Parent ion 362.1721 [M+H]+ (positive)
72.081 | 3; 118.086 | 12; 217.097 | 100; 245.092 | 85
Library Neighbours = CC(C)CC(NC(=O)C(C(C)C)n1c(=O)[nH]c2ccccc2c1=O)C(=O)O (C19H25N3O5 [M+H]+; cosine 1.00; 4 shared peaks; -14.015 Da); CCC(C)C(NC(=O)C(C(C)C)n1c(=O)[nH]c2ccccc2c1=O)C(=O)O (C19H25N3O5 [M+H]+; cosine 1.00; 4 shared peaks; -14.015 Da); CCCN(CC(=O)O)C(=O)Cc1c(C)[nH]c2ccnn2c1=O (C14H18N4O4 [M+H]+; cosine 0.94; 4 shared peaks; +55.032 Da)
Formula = C18H23N3O5
Class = Organic acids and derivatives > Carboxylic acids and derivatives
Smiles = O=C(NC(C(=O)O)C(C)C)C(C(C)C)n1c(=O)[nH]c2ccccc2c1=O
Instrument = Orbitrap ID-X
Collision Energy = NCE 20
